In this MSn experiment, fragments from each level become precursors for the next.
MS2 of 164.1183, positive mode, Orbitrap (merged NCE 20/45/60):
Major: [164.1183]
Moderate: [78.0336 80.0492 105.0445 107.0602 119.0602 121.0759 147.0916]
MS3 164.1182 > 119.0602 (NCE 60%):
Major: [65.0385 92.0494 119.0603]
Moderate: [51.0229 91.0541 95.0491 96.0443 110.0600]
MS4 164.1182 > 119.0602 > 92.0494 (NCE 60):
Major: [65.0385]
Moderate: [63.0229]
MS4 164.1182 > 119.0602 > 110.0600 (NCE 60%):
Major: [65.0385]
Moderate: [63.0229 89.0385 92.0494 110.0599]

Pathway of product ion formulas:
C9H14N3+ -(C2H7N)-> C7H7N2+ -(CHN)-> C6H6N+
{"adduct": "[M+H]+", "formula": "C9H13N3", "smiles": "NC1CCN(c2cccnc2)C1"}
